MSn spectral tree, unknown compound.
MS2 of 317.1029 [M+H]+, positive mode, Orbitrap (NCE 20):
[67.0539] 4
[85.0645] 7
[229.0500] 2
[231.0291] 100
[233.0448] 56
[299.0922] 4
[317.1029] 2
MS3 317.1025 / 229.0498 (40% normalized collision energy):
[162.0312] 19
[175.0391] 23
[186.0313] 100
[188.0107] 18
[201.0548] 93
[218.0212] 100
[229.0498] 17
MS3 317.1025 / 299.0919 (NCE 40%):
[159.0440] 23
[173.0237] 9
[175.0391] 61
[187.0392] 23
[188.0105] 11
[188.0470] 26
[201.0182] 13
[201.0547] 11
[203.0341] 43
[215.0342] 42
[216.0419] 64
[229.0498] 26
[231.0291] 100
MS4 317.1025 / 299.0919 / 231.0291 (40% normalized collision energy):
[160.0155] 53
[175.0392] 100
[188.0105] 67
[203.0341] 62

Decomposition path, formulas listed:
C17H17O6+, minus C4H8O2 gives C13H9O4+
C17H17O6+, minus H2O gives C17H15O5+, minus C5H8 gives C12H7O5+
Neutral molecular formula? C17H16O6
Best-matching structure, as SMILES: C=C(C)C(O)COc1c2ccoc2c(OC)c2oc(=O)ccc12
Any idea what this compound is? Apaensin
